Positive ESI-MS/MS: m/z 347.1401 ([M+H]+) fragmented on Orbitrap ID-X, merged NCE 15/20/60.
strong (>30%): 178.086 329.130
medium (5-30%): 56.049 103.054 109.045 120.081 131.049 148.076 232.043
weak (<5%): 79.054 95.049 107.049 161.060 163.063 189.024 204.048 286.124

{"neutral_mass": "346.1329", "precursor_ion": "C18H20FN2O4+", "fragments": "329.130 C18H18FN2O3+, 178.086 C10H12NO2+, 131.049 C9H7O+, 109.045 C7H6F+, 103.054 C8H7+", "neutral_losses": "H2O (water) to 329.130", "diagnostic_ions": "109.045 = fluorobenzyl", "formula": "C18H19FN2O4", "rdbe": "10", "groups": "alcohol; urea; benzene ring; aryl fluoride", "smiles": "CC(O)(CNC(=O)NCc1ccc(F)cc1)c1ccc2c(c1)OCO2"}
